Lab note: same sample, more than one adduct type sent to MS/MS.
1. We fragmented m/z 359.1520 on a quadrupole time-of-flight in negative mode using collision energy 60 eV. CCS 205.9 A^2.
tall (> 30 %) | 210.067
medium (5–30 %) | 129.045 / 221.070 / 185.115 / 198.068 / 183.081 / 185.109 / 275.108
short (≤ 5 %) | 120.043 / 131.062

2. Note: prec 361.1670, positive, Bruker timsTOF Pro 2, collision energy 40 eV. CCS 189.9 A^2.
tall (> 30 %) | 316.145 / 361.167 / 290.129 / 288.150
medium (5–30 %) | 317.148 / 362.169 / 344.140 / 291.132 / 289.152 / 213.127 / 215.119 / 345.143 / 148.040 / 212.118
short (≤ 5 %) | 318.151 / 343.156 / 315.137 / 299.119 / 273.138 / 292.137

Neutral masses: 360.1593 from 359.1520 as [M-H]-, 360.1597 from 361.1670 as [M+H]+.
Q: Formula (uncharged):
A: C21H20N4O2
Q: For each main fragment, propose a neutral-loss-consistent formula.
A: from the [M+H]+ precursor, 344.140 C21H18N3O2+; 316.145 C20H18N3O+; 290.129 C18H16N3O+; 288.150 C19H18N3+; 148.040 C8H6NO2+
Q: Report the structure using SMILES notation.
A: NC(=O)c1cccc(C(=O)Nc2ccc(-c3cn4c(n3)CCCC4)cc2)c1
